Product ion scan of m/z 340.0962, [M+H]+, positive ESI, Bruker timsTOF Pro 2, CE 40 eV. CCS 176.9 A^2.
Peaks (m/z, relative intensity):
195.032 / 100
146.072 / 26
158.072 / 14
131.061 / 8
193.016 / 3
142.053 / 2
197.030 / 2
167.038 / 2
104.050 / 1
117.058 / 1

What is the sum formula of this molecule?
C17H14ClN5O
SMILES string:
O=C1NCc2c(Cl)ccc(NCc3ncnn3-c3ccccc3)c21
